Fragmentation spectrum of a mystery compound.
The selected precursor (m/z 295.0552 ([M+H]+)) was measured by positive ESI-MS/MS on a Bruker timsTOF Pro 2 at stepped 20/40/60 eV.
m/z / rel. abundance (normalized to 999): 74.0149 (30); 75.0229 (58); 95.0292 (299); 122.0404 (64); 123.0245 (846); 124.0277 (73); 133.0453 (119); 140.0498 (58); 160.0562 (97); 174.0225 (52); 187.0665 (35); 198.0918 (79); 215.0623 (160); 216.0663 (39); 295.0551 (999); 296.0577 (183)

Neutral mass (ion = [M+H]+): 295.0552 - 1.0073 = 294.0479 Da.
Candidates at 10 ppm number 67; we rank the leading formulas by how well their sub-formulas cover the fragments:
C13H11FN2O3S +1.6 ppm, 92%
C7H12FN6O2PS +5.1 ppm, 92%
C9H10F3N4O2P -4.8 ppm, 90%
Candidate C13H11FN2O3S preferred (+1.6 ppm, RDBE 9); candidates such as C7H12FN6O2PS achieve the same coverage only with more heteroatom kinds.
Interpreting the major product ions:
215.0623 C12H8FN2O+, loss of CH4O2S
123.0245 C7H4FO+, loss of C6H8N2O2S
122.0404 C7H5FN+, loss of C6H7NO3S
95.0292 C6H4F+, loss of C7H8N2O3S
75.0229 C6H3+, loss of C7H9FN2O3S
Each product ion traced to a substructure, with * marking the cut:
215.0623 *c1ccc(NC(=O)c2ccccc2F)cn1
123.0245 *C(=O)c1ccccc1F
95.0292 *c1ccccc1F
75.0229 *c1ccccc1*
Confirmed: c1(NC(=O)c2ccccc2F)ccc(S(C)(=O)=O)nc1 (C13H11FN2O3S).
